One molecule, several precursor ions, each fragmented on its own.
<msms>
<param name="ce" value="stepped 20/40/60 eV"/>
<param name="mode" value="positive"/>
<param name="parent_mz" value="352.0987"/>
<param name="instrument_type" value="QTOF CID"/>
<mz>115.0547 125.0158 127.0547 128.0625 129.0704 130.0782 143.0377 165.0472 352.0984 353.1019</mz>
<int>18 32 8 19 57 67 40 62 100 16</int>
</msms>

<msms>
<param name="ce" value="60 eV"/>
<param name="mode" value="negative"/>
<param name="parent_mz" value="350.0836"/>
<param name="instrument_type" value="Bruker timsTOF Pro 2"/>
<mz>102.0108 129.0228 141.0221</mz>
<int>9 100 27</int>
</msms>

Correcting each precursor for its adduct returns 351.0914 from 352.0987 as [M+H]+, 351.0909 from 350.0836 as [M-H]-.
{"formula": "C17H19Cl2N3O", "fragments": "from the [M-H]- precursor, 141.0221 C6H6ClN2-; 129.0228 C5H6ClN2-", "name": "2-(4-chloro-3,5-dimethyl-1H-pyrazol-1-yl)-N-[(1r,3r)-3-(4-chlorophenyl)cyclobutyl]acetamide", "smiles": "N(C(=O)Cn1nc(C)c(Cl)c1C)C1CC(c2ccc(Cl)cc2)C1"}
